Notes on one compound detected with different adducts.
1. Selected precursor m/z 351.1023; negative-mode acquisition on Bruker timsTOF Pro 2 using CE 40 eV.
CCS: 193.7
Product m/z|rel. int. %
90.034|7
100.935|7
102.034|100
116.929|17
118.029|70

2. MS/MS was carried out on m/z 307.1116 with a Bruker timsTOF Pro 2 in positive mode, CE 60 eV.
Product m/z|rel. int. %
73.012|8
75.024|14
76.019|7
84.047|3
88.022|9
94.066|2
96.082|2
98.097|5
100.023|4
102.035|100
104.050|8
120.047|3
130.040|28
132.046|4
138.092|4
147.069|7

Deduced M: 306.1041 from 351.1023 as [M+HCOO]-, 306.1043 from 307.1116 as [M+H]+.
FORMULA	C15H18N2O3S
FRAGMENTS	from the [M+HCOO]- precursor, 118.029 C7H4NO-, 102.034 C7H4N-, 90.034 C6H4N-
SMILES	CC1CN(C(=O)COc2ccc(C#N)cc2)CC(C)S1=O
